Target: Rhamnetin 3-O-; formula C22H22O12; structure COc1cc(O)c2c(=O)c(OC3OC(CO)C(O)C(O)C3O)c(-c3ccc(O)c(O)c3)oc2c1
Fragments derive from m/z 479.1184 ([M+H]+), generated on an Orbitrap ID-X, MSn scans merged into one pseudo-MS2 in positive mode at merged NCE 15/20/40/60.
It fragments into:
INTENSE [above 30% of base peak]: [317.0657 [C16H13O7+]]
MODERATE [5-30%]: [123.0441 / 137.0234 / 167.0341 / 243.0654 [C14H11O4+] / 274.0474 [C14H10O6+]]
FAINT [below 5%]: [69.0334 [C4H5O+] / 85.0282 [C4H5O2+] / 124.0156 [C6H4O3+] / 151.0391 / 179.0341 [C9H7O4+] / 200.0470 / 215.0706 / 228.0419 / 271.0602 [C15H11O5+] / 302.0423 [C15H10O7+]]
